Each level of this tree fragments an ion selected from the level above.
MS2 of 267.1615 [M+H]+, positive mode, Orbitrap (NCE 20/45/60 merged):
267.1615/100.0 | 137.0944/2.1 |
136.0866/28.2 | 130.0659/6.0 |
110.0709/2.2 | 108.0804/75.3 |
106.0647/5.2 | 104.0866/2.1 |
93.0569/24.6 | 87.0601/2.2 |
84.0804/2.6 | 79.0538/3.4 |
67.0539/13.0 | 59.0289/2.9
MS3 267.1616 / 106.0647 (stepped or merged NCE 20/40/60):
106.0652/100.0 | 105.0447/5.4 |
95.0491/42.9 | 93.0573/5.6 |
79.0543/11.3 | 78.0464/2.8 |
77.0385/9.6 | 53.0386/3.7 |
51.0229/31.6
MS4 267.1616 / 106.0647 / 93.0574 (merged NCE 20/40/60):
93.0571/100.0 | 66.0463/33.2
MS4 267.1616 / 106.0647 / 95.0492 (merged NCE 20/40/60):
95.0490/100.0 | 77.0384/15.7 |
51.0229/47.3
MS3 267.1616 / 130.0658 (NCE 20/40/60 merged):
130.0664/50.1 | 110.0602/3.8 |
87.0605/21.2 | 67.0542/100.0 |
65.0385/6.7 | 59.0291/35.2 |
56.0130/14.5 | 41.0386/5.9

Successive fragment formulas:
C13H20FN4O+, minus C6H12FN3O gives C7H8N+, minus CH gives C6H7N+
C13H20FN4O+, minus C7H11N3 gives C6H9FNO+
{"formula": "C13H19FN4O", "smiles": "Cn1nnc2c1CC(C(=O)N1CCCC1CF)CC2"}
